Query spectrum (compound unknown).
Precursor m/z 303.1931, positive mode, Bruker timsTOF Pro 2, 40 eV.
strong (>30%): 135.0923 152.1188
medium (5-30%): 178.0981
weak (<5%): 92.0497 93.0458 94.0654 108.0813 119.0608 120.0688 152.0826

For [M+H]+ the neutral molecule weighs 303.1931 - 1.0073 = 302.1858.
Q: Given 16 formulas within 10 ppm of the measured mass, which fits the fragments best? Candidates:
C7H24ClFN10 +0.1 ppm, 95%
C15H22N6O +1.0 ppm, 100%
C12H23FN6O2 -2.7 ppm, 99%
C13H27N4O2P -4.4 ppm, 86%
C15H27FN2OS +10.0 ppm, 84%
Parsimony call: C15H22N6O (+1.0 ppm, RDBE 8) beats C12H23FN6O2, which covers the fragments equally but needs more heteroatom kinds.
Observed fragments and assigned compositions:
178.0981 C9H12N3O+, loss of C6H11N3
152.1188 C8H14N3+, loss of C7H9N3O
152.0826 C7H10N3O+, loss of C8H13N3
135.0923 C8H11N2+, loss of C7H12N4O
Cleavage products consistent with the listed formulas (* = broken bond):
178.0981 *C(=O)NCc1cc(N(C)C)ccn1
152.1188 *NCc1cc(N(C)C)ccn1
152.0826 *C(=O)Nc1cn(C)nc1CC
135.0923 *Cc1cc(N(C)C)ccn1
Conclusion: 1-{[4-(dimethylamino)pyridin-2-yl]methyl}-3-(3-ethyl-1-methyl-1H-pyrazol-4-yl)urea, C15H22N6O, C(C)c1nn(C)cc1NC(=O)NCc1cc(N(C)C)ccn1.
